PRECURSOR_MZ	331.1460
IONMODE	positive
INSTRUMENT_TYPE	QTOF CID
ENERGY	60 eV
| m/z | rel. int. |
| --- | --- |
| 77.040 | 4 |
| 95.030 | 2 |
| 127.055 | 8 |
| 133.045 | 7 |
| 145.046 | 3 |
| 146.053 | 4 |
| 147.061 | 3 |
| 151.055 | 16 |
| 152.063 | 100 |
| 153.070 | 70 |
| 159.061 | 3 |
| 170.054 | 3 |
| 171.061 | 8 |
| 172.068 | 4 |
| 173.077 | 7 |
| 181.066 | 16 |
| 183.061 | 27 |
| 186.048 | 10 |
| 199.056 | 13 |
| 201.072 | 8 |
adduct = [M+H]+
neutral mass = 330.1380
precursor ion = C18H20FN2O3+
fragments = 199.056 C13H8FO+; 186.048 C12H7FO+; 183.061 C13H8F+; 171.061 C12H8F+; 153.070 C12H9+
formula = C18H19FN2O3
rdbe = 10
groups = amide; benzene ring; aryl fluoride
smiles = C(C)C(=O)NCC(=O)NCc1ccccc1Oc1ccccc1F
